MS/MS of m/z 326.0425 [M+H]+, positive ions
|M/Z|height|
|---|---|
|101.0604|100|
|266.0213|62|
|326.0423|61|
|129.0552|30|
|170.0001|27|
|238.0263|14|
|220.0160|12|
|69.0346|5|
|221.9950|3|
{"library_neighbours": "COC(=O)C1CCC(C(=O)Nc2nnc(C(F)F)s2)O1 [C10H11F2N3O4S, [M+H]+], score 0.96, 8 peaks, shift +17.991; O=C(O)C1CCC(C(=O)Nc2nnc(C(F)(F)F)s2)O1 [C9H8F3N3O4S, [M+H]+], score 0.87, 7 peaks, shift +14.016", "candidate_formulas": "C10H10F3N3O4S (+2.5 ppm), C16H11N3OS2 (+2.7 ppm), C10H13FNO8P (-3.3 ppm), C15H8ClN5O2 (-4.4 ppm), C12H8F5NO4 (-6.5 ppm); 92 CHNOPSFCl formulas within 10 ppm", "formula": "C10H10F3N3O4S", "fragments": "266.0213 C8H7F3N3O2S+, 129.0552 C6H9O3+, 101.0604 C5H9O2+, 69.0346 C4H5O+", "smiles": "c1(NC(=O)C2CCC(C(=O)OC)O2)nnc(C(F)(F)F)s1", "instrument": "Bruker timsTOF Pro 2", "collision_energy": "20 eV", "ccs": "161.7"}
